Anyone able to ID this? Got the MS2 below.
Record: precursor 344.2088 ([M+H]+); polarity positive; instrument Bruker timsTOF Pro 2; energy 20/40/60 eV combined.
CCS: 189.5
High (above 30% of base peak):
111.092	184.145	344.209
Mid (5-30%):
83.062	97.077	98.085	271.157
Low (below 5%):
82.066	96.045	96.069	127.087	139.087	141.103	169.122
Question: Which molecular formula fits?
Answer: C18H25N5O2
Question: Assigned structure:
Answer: CN(C)C(=O)CN1CCN(Cc2nnc(Cc3ccccc3)o2)CC1
